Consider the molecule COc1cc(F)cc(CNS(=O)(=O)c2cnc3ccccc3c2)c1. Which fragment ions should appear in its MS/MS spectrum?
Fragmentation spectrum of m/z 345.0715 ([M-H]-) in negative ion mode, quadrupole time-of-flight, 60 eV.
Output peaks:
```text
#1 110.018=0.605 = C6H3FO-
#2 111.026=0.128 = C6H4FO-
#3 125.041=0.129 = C7H6FO-
#4 128.051=1.000 = C9H6N-
#5 136.020=0.275
#6 144.045=0.084
#7 147.014=0.085
#8 158.006=0.364
```
